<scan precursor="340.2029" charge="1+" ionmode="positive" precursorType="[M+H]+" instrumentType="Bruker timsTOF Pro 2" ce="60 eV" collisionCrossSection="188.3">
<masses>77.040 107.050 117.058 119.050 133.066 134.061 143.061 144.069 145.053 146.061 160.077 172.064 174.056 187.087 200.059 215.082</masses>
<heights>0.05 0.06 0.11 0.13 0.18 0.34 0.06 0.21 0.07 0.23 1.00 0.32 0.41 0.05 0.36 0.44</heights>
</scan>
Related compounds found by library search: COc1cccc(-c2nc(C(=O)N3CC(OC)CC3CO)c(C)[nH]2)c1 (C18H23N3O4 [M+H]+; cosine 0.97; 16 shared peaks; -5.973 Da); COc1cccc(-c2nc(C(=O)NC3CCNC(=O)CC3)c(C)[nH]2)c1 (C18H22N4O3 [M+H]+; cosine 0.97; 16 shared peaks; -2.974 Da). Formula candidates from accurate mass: C17H26FN3O3 (-0.6 ppm), C20H25N3O2 (+2.8 ppm), C12H30ClN7S (-4.6 ppm), C17H29N3O2S (-7.1 ppm), C25H25N (-9.1 ppm); 29 CHNOPSFCl formulas within 10 ppm. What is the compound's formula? C20H25N3O2. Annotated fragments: 215.082 C12H11N2O2+; 200.059 C11H8N2O2+; 172.064 C10H8N2O+. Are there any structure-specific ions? 77.040 = phenyl. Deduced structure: COc1cccc(-c2nc(C(=O)N(C3CCCC3)C3CC3)c(C)[nH]2)c1.
